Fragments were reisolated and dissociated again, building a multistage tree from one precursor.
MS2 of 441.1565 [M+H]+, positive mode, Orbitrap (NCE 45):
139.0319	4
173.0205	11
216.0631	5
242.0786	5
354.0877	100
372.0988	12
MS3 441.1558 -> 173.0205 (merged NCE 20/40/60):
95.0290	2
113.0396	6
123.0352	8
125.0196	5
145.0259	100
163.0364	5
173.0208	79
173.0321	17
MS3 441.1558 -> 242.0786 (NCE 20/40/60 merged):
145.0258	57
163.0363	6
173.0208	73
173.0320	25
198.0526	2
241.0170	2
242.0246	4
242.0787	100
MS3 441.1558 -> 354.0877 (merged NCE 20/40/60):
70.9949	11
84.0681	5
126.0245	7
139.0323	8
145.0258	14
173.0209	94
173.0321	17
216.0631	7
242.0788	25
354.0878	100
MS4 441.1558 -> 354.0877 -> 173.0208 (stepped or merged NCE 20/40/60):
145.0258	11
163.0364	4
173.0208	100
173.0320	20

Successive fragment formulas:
C20H24F3N4O2S+ -(C12H20N4OS)-> C8H4F3O+
C20H24F3N4O2S+ -(C8H13N3OS)-> C12H11F3NO+
C20H24F3N4O2S+ -(C4H9NO)-> C16H15F3N3OS+ -(C8H11N3S)-> C8H4F3O+
What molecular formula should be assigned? C20H23F3N4O2S
Which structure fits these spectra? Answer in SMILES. O=C(c1cccc(C(F)(F)F)c1)N1CCN(c2nc(CN3CCOCC3)cs2)CC1
Which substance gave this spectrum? 4-[(2-{4-[3-(TRIFLUOROMETHYL)BENZOYL]PIPERAZIN-1-YL}-1,3-THIAZOL-4-YL)METHYL]MORPHOLINE
